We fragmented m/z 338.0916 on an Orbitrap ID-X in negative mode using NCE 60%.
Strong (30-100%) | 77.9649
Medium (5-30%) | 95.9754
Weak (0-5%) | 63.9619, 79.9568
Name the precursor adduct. [M-H]-. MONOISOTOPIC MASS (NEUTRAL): 339.0988. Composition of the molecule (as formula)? C12H21NO8S. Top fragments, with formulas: 95.9754 H2NO3S-, 77.9649 NO2S-. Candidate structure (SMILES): CC1(C)OC2COC3(COS(N)(=O)=O)OC(C)(C)OC3C2O1. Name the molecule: topiramate.
